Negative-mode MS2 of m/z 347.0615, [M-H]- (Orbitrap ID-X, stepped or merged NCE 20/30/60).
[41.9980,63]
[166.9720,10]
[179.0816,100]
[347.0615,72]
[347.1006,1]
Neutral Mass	348.0699
Formula	C17H17ClN2O2S
Fragments	179.0816 C9H11N2O2-; 166.9720 C8H4ClS-; 41.9980 CNO-
Smiles	CC1(C)CC(=O)CC(=NNC(=O)c2sc3ccccc3c2Cl)C1
